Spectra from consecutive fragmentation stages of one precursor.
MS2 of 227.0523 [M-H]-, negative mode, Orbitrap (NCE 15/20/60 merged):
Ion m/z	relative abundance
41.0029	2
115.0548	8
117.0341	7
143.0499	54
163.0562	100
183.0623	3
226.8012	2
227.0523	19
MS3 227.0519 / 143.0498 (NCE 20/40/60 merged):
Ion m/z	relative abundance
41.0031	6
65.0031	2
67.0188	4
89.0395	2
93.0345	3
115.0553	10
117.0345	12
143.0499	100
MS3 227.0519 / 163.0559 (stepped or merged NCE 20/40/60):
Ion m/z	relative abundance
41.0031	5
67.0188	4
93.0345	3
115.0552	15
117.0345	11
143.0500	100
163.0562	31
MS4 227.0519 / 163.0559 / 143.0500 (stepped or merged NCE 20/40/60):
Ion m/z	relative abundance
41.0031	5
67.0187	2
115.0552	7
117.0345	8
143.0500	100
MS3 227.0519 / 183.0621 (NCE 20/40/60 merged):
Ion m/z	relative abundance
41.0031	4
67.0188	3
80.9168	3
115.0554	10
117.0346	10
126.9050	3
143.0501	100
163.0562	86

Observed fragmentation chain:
C11H9F2O3-, minus CH2F2O2 gives C10H7O-
C11H9F2O3-, minus CHFO2 gives C10H8FO-, minus FH gives C10H7O-
C11H9F2O3-, minus CO2 gives C10H9F2O-
- Top-ranked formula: C11H10F2O3
- Tentative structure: O=C(O)C1Cc2ccccc2OC1C(F)F
